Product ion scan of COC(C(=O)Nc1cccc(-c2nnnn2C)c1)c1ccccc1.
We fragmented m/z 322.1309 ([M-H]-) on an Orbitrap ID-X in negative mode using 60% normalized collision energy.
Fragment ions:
mz <- c(41.998, 42.009, 43.018, 115.030, 117.045, 131.048, 143.024, 158.035)
intensity <- c(0.217, 0.106, 0.073, 0.115, 0.087, 0.171, 0.106, 1.000)
